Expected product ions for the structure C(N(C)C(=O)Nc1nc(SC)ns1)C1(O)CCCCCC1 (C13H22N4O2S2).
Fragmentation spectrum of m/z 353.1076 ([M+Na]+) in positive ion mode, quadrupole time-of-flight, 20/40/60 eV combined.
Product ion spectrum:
91.0539 : 9
180.1367 : 100
186.1297 : 15
335.0985 : 21
353.1059 : 84
